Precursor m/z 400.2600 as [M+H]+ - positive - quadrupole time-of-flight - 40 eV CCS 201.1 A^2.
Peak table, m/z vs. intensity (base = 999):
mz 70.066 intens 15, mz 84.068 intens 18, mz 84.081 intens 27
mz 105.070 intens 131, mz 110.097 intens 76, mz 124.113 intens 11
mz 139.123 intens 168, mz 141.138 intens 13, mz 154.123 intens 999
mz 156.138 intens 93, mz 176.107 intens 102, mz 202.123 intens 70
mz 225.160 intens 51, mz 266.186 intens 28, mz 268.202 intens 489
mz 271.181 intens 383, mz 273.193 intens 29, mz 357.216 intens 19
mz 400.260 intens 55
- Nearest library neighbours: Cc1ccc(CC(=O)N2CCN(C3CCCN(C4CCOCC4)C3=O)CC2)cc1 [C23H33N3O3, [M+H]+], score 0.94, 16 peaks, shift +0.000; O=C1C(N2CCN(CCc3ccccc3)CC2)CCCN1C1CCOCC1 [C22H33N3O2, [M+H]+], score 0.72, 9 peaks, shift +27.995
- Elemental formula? C23H33N3O3
- Note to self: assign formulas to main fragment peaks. 271.181 C17H23N2O+; 268.202 C14H26N3O2+; 154.123 C9H16NO+
- Fingerprint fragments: 84.081 = tetrahydropyridinium (piperidine type)
- Identify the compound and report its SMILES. Cc1cccc(CC(=O)N2CCN(C3CCCN(C4CCOCC4)C3=O)CC2)c1
- Name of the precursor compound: 3-{4-[2-(3-methylphenyl)acetyl]piperazin-1-yl}-1-(oxan-4-yl)piperidin-2-one
